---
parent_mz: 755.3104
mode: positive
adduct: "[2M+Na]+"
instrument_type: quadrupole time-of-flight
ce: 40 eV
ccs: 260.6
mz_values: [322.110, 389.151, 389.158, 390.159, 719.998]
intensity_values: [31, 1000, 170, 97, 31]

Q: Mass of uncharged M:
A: 366.1613
Q: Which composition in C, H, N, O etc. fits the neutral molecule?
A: C18H26N2O4S
Q: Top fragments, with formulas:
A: 389.151 C18H26N2NaO4S+
